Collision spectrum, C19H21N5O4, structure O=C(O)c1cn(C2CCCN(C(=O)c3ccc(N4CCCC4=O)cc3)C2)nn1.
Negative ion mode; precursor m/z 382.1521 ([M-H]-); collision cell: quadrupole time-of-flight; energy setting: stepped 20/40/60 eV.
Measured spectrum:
dominant (above 30% of base peak) | 338.1616
intermediate (5-30%) | 227.0860,310.1580
minor (below 5%) | 170.0716,241.1346,270.1318
Collision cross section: 200.3
